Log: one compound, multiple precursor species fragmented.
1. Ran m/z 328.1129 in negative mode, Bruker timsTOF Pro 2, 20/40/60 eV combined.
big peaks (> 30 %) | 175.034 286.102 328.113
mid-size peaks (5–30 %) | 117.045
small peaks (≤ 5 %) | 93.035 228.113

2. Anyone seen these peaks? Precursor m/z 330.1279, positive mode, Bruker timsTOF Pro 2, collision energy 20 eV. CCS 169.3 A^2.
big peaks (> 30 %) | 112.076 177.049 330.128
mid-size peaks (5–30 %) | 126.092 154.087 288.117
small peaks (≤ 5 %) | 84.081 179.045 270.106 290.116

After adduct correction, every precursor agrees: 329.1202 from 328.1129 as [M-H]-, 329.1206 from 330.1279 as [M+H]+.
Formula: C17H19N3O2S
Fragments: from the [M+H]+ precursor, 288.117 C15H18N3OS+; 177.049 C9H9N2S+; 154.087 C8H12NO2+; 126.092 C7H12NO+; 112.076 C6H10NO+
Smiles: CC(=O)N1CCC(C(=O)Nc2cccc(-c3nccs3)c2)CC1
